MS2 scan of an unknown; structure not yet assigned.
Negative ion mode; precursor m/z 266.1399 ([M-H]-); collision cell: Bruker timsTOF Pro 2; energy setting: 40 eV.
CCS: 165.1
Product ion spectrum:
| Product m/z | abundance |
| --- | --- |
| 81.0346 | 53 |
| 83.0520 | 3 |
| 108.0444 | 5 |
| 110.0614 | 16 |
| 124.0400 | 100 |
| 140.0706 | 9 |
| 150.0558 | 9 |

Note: [M-H]- assumed; M = 266.1399 + 1.0073 = 267.1472 Da.
The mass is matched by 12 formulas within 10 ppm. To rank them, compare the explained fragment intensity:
C14H21NO4 +0.4 ppm, 99%
C12H18FN5O -8.8 ppm, 99%
C7H21N7O2S -2.1 ppm, 45%
C7H18FN7O3 +6.2 ppm, 45%
C8H22N5O3P +4.3 ppm, 43%
Result: C14H21NO4 (+0.4 ppm, RDBE 5). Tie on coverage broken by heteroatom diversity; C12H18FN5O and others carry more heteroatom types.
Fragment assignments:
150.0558 C8H8NO2-, loss of C6H12O2
140.0706 C7H10NO2-, loss of C7H10O2
124.0400 C6H6NO2-, loss of C8H14O2
110.0614 C6H8NO-, loss of C8H12O3
108.0444 C6H6NO-, loss of C8H14O3
81.0346 C5H5O-, loss of C9H15NO3
Matched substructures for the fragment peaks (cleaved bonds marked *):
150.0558 *CC(*)NC(=O)c1ccoc1C
140.0706 *C(=O)NC(*)C1CCOCC1
124.0400 *NC(=O)c1ccoc1C
110.0614 *NC(*)C1CCOCC1
Assigned: N-[3-hydroxy-1-(oxan-4-yl)propyl]-2-methylfuran-3-carboxamide / C14H21NO4 / Cc1occc1C(=O)NC(CCO)C1CCOCC1
